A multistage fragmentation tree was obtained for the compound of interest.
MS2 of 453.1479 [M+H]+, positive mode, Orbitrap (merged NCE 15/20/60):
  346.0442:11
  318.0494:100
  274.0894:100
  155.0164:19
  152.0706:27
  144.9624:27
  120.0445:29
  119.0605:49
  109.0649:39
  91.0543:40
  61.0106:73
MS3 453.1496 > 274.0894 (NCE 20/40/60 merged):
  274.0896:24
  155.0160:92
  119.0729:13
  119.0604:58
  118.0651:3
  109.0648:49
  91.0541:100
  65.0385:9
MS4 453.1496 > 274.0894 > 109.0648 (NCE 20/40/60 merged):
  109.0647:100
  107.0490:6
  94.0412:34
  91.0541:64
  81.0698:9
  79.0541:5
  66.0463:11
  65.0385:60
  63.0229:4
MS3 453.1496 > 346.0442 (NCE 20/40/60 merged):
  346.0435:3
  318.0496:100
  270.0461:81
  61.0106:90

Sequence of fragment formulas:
C24H25N2O5S+ -(C9H9NO3)-> C15H16NO2S+ -(C8H7NOS)-> C7H9O+
1. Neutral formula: C24H24N2O5S
2. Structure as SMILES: c1ccc(CC(NS(=O)(=O)c2ccc(C)cc2)C(=O)Nc2ccccc2C(=O)OC)cc1
